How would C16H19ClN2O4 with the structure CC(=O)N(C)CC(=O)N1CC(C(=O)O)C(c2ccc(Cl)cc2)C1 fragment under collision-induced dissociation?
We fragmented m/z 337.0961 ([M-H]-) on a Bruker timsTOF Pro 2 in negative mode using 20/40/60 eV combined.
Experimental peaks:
(87.0573, 31%) "C3H7N2O-"; (129.0674, 68%) "C5H9N2O2-"; (151.0322, 94%) "C9H8Cl-"; (224.0492, 75%) "C11H11ClNO2-"; (251.0948, 7%) "C13H16ClN2O-"; (293.1070, 11%) "C15H18ClN2O2-"; (337.0978, 100%) "C16H18ClN2O4-"
CCS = 184.2
